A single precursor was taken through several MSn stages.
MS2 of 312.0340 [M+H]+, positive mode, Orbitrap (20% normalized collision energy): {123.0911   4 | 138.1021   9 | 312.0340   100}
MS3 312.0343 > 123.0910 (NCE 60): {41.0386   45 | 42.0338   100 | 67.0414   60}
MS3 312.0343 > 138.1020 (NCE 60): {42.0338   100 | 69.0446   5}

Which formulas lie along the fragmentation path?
C12H15BrN3O2+ -(C5H4BrNO2)-> C7H11N2+
C12H15BrN3O2+ -(C5H3BrO2)-> C7H12N3+
Molecular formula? C12H14BrN3O2
What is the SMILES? CCn1nc(C)c(NC(=O)c2ccc(Br)o2)c1C
